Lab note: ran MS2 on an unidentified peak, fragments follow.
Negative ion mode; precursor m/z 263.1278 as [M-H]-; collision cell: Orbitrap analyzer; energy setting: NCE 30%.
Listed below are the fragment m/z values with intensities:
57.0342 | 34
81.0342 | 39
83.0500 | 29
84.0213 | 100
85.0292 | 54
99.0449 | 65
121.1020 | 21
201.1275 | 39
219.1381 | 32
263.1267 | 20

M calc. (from [M-H]-): 263.1278 + 1.0073 = 264.1351 Da
A 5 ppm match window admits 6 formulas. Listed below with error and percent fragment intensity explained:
C9H21N4O3P -0.2 ppm, 100%
C10H21ClN4O2 -0.9 ppm, 91%
C15H20O4 -4.1 ppm, 100%
Parsimony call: C15H20O4 (-4.1 ppm, RDBE 6) beats C9H21N4O3P, which covers the fragments equally but needs more heteroatom kinds.
Main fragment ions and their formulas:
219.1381 C14H19O2-, loss of carbon dioxide (CO2)
201.1275 C14H17O-, loss of CH2O3
57.0342 C3H5O-, loss of C12H14O3
Answer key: (6Z,10E)-4-hydroxy-6-(hydroxymethyl)-10-methyl-3-methylidene-3a,4,5,8,9,11a-hexahydrocyclodeca[b]furan-2-one (C15H20O4); SMILES C=C1C(=O)OC2C=C(C)CCC=C(CO)CC(O)C12
Biosynthetic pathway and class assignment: Terpenoids / Sesquiterpenoids
Where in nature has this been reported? Viguiera linearis, Viguiera hypargyrea, Podanthus mitiqui, Inula salsoloides and 13 more
